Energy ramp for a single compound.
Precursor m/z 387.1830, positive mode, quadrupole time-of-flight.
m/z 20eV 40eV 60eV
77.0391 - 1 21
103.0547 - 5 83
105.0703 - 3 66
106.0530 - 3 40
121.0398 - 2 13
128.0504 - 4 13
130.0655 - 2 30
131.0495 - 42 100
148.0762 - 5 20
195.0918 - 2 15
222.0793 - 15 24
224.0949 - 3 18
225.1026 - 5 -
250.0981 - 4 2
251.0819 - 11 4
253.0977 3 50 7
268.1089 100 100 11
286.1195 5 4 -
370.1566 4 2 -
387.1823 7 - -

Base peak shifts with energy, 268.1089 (C15H14N3O2+) first, then 131.0495 (C9H7O+) at the top of the ramp.
ADDUCT	[M+H]+
FORMULA	C23H22N4O2
SMILES	NC(=O)c1cccc(CCNc2ccc(C(=O)N3CCc4ccccc43)cn2)c1
